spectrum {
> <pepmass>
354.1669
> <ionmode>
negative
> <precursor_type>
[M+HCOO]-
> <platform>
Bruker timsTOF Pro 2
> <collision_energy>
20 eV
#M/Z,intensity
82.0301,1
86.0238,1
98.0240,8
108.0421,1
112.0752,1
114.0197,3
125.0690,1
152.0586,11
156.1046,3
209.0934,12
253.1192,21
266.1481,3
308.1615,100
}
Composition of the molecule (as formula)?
C15H23N3O4
SMILES:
CCc1noc(C)c1NC(=O)N1CC(C)OC2(CCOC2)C1
